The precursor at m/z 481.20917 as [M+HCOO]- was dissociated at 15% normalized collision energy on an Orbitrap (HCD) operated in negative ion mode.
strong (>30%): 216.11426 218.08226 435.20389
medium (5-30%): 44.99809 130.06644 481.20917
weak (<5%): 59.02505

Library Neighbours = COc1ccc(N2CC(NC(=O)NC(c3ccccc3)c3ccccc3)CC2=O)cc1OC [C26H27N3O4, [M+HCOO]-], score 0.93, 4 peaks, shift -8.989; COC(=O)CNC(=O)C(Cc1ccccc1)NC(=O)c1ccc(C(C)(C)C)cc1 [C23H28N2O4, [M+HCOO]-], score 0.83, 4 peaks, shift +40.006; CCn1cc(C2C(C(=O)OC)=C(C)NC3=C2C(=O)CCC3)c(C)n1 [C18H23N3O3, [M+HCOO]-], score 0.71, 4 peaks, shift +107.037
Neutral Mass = 436.2111
Formula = C24H28N4O4
Precursor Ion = C25H29N4O6-
Fragments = 435.20389 C24H27N4O4-, 218.08226 C12H12NO3-, 216.11426 C12H14N3O-, 130.06644 C9H8N-
Smiles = COc1ccc(N2CC(NC(=O)NCCn3c(C)cc4ccccc43)CC2=O)cc1OC
